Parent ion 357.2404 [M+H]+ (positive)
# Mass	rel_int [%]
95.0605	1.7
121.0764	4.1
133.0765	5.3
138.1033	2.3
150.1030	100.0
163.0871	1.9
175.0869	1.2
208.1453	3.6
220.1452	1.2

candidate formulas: C16H29FN6O2 (-1.3 ppm), C19H28N6O (+1.9 ppm), C17H33N4O2P (-2.8 ppm); 27 CHNOPSFCl formulas within 10 ppm
formula: C19H28N6O
smiles: CCc1nc(C)cc(NCC2CCC(=O)N(CC)C2c2cnn(C)c2)n1
instrument: Bruker timsTOF Pro 2
collision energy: 40 eV
ccs: 193.0
